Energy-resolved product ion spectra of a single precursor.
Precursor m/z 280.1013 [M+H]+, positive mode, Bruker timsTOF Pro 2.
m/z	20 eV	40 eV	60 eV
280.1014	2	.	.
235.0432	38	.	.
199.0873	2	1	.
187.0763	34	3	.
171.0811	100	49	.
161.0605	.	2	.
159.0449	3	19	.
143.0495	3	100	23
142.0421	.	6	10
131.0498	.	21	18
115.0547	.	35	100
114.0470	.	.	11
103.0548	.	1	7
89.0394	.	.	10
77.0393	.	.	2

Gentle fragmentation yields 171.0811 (C12H11O+) as the main ion, while stronger fragmentation makes 115.0547 (C9H7+) the main ion.
Product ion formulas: 235.0432 C12H11O3S+, 171.0811 C12H11O+, 143.0495 C10H7O+, 142.0421 C10H6O+, 115.0547 C9H7+, 114.0470 C9H6+
What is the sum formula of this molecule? C14H17NO3S
Q: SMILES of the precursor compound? CCOc1ccc2cc(S(=O)(=O)N(C)C)ccc2c1
